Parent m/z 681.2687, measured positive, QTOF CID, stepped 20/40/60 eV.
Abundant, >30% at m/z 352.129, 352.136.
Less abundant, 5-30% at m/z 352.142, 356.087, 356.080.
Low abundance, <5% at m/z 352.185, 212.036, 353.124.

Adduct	[2M+Na]+
Formula	C14H23N3O4S
Groups	sulfonamide, morpholine, pyrazole
Smiles	Cn1cc(C2CN(S(=O)(=O)CCC3CCCO3)CCO2)cn1
Name	2-(1-methyl-1H-pyrazol-4-yl)-4-[2-(oxolan-2-yl)ethanesulfonyl]morpholine
